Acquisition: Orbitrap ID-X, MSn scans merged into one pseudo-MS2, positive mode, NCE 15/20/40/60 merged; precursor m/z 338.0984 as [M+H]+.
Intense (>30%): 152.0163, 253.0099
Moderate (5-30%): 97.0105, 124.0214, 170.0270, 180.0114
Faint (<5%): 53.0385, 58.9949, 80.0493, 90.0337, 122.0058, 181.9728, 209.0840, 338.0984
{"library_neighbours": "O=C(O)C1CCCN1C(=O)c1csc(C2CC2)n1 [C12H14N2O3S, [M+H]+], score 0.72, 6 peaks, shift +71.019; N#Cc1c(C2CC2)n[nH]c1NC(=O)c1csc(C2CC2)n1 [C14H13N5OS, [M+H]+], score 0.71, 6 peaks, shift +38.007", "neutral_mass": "337.0919", "formula": "C15H19N3O2S2", "groups": "amide, thioether, thiophene, pyrimidine", "smiles": "Cc1cc2c(=O)n(C)c(SCC(=O)NC3CCCC3)nc2s1"}
